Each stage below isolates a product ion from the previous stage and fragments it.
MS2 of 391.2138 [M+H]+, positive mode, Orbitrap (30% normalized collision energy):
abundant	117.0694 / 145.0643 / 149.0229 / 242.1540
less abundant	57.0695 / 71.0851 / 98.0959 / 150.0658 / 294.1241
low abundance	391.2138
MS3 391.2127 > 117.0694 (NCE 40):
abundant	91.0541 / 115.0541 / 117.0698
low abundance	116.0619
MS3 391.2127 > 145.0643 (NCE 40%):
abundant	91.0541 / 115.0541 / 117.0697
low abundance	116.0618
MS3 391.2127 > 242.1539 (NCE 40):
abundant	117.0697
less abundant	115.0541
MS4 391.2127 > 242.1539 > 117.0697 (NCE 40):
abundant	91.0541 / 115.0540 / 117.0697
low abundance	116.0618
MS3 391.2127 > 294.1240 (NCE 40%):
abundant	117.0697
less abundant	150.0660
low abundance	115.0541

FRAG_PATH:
C23H27N4O2+ -(C14H18N4O2)-> C9H9+
C23H27N4O2+ -(C13H18N4O)-> C10H9O+
C23H27N4O2+ -(C7H7N3O)-> C16H20NO+ -(C7H11NO)-> C9H9+
C23H27N4O2+ -(C6H11N)-> C17H16N3O2+
1. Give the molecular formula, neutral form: C23H26N4O2
2. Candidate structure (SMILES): Cc1cn2nc(OCC3CCN(C(=O)C4(c5ccccc5)CC4)CC3)ccc2n1
